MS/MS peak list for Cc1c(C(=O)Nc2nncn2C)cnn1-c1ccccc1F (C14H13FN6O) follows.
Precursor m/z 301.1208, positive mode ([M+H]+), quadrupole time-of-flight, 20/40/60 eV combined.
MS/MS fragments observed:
- 203.0619 100 C11H8FN2O+
- 136.0559 10
- 301.1212 8 C14H14FN6O+
- 134.0402 5
- 95.0294 4 C6H4F+
- 128.0496 4
- 148.0560 4
- 155.0606 3 C10H7N2+
- 175.0663 3 C10H8FN2+
- 151.0668 3
- 160.0447 3 C9H5FN2+
- 101.0387 2
Ion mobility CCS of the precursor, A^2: 171.3
